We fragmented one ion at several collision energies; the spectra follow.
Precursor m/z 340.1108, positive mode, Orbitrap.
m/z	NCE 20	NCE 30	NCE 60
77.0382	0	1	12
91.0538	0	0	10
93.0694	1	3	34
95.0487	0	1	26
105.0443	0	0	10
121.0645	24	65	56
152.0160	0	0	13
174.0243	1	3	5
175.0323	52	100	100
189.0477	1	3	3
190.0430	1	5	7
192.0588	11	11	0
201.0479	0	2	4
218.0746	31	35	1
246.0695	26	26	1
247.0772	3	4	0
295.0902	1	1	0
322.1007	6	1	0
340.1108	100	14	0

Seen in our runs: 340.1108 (C18H18N3O2S+) tops the low-energy scan, 175.0323 (C9H7N2S+) tops the high-energy scan.
Q: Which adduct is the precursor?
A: [M+H]+
Q: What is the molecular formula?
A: C18H17N3O2S
Q: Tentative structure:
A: CC(Oc1ccccc1)C(=O)NCc1nccnc1-c1ccsc1
